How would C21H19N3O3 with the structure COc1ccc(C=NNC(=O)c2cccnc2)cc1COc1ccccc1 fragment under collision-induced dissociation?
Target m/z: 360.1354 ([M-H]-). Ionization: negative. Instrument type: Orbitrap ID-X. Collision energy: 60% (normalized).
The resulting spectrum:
* Peak: 41.9983 / 14 (CNO-)
* Peak: 93.0345 / 100 (C6H5O-)
* Peak: 103.0301 / 32 (C6H3N2-)
* Peak: 118.0299 / 9
* Peak: 121.0408 / 9 (C6H5N2O-)
* Peak: 131.0377 / 43 (C8H5NO-)
* Peak: 145.0409 / 7 (C8H5N2O-)
* Peak: 146.0487 / 3 (C8H6N2O-)
* Peak: 209.0485 / 3
* Peak: 210.0928 / 8 (C14H12NO-)
* Peak: 223.0640 / 4 (C14H9NO2-)
* Peak: 224.0723 / 9 (C14H10NO2-)
* Peak: 238.0979 / 9 (C14H12N3O-)
* Peak: 252.0785 / 15 (C14H10N3O2-)
* Peak: 266.0946 / 4 (C15H12N3O2-)
